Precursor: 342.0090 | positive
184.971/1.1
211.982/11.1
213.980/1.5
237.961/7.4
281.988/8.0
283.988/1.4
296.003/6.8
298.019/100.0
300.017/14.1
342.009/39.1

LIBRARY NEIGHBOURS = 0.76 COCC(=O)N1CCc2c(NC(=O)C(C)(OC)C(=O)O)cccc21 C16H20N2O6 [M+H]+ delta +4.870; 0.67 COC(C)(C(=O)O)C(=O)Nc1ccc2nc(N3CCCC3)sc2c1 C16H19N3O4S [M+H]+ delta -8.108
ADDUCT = [M+H]+
FORMULA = C12H12BrN3O4
GROUPS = carboxylic acid; amide; methoxy; pyridine; imidazole; aryl bromide
SMILES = c12cc(Br)ccn1c(NC(=O)C(C)(OC)C(=O)O)cn2
INSTRUMENT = Bruker timsTOF Pro 2
COLLISION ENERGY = 20 eV
CCS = 168.6
